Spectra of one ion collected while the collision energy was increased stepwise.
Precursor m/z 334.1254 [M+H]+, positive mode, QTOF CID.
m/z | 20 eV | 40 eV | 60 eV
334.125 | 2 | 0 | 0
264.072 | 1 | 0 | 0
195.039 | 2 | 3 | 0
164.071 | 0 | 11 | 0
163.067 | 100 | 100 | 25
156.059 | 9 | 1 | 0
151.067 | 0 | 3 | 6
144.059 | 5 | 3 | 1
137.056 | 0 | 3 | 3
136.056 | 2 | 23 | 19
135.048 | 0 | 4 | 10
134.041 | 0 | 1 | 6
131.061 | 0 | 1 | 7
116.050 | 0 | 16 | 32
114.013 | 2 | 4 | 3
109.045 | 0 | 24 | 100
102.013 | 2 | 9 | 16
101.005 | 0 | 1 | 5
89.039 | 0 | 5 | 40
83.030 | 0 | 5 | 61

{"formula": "C14H16FN7S", "smiles": "n1(-c2cc(C)ccc2F)nnnc1CSc1nncn1C(C)C", "name": "1-(2-fluoro-5-methylphenyl)-5-({[4-(propan-2-yl)-4H-1,2,4-triazol-3-yl]sulfanyl}methyl)-1H-1,2,3,4-tetrazole"}
